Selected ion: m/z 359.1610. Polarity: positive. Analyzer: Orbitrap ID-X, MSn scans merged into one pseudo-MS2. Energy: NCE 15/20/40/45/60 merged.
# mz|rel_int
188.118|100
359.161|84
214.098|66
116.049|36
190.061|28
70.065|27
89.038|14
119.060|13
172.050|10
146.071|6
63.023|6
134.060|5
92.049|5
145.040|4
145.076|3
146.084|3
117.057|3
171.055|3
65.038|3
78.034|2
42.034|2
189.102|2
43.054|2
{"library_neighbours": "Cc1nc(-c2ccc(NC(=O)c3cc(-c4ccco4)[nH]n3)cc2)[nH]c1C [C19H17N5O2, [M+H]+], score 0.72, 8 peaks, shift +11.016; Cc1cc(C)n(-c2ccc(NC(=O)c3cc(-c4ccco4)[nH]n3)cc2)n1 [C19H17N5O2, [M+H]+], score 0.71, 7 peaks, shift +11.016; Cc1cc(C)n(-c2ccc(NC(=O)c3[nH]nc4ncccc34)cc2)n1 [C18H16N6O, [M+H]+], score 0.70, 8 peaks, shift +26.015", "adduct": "[M+H]+", "candidate_formulas": "C16H23FN2O6 (-0.8 ppm), C20H18N6O (-1.4 ppm), C16H29ClF2O2S (-2.1 ppm), C22H27ClS (+4.3 ppm); 35 CHNOPSFCl formulas within 5 ppm", "formula": "C20H18N6O", "fragments": "214.098 C12H12N3O+, 188.118 C11H14N3+, 172.050 C9H6N3O+, 146.071 C8H8N3+, 63.023 C5H3+", "smiles": "Cc1ncn(-c2ccc(NC(=O)c3cc(-c4ccccn4)n[nH]3)cc2)c1C"}
